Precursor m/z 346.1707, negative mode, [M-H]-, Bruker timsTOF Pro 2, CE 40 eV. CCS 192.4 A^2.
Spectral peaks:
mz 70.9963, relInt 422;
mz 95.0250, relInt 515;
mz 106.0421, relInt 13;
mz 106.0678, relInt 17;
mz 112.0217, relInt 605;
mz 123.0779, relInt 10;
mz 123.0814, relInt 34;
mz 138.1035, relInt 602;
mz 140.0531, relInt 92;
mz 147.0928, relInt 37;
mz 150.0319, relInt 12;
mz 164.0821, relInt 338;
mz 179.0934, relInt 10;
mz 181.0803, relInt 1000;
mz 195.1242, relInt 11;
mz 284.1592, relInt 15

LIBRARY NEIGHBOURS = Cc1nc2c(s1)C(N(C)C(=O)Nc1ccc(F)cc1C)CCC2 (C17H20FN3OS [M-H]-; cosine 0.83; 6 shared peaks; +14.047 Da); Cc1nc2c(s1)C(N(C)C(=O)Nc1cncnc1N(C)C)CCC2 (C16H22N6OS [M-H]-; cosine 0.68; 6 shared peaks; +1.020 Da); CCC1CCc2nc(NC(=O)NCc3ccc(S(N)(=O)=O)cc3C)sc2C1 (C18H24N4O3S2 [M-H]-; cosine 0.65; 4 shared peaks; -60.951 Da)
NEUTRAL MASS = 347.1780
CANDIDATE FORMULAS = C17H25N5OS (0.0 ppm), C17H31ClNO2P (-0.3 ppm), C18H31Cl2NO (-0.8 ppm), C9H24ClF2N9O (+5.6 ppm); 35 CHNOPSFCl formulas within 10 ppm
FORMULA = C17H25N5OS
FRAGMENTS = 181.0803 C9H13N2S-; 164.0821 C8H10N3O-; 140.0531 C7H10NS-; 138.1035 C7H12N3-; 112.0217 C5H6NS-
SMILES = Cc1nc2c(s1)C(N(C)C(=O)Nc1cn(C)nc1C(C)C)CCC2
